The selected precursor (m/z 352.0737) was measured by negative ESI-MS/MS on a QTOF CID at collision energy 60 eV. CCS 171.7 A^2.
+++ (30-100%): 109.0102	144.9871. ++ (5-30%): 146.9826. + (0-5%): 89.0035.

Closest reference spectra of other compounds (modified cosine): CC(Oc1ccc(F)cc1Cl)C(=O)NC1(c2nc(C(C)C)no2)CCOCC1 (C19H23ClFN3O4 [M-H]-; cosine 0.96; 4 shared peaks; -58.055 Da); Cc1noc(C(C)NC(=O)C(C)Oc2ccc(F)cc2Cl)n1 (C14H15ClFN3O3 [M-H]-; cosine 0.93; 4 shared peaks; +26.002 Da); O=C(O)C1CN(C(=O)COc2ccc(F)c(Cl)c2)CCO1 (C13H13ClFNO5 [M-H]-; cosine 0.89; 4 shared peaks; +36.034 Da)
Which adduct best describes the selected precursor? [M-H]-
Which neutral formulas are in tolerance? C15H16ClF4NO2 (+1.2 ppm), C12H16N7O2PS (-4.0 ppm), C15H22Cl2FNOS (+7.5 ppm); 109 CHNOPSFCl formulas within 10 ppm
Molecular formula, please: C15H16ClF4NO2
Interpreted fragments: 89.0035 C6HO-
Candidate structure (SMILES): O=C(COc1ccc(F)cc1Cl)NC1CCCCC1C(F)(F)F
